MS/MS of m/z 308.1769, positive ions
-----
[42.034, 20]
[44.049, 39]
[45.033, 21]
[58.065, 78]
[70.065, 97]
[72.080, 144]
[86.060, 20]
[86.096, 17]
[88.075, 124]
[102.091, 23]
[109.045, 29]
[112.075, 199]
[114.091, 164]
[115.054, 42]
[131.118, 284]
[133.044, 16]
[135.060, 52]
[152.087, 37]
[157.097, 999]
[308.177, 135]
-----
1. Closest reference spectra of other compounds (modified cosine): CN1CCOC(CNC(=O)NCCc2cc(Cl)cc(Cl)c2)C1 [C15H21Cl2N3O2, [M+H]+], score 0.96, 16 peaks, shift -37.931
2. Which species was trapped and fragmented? [M+H]+
3. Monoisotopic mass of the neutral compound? 307.1696
4. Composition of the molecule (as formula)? C16H22FN3O2
5. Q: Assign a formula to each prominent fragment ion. 157.097 C7H13N2O2+; 131.118 C6H15N2O+; 112.075 C6H10NO+
6. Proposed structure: CN1CCOC(CNC(=O)NC2CC2c2cccc(F)c2)C1
7. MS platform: Orbitrap ID-X
8. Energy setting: stepped or merged NCE 20/30/60
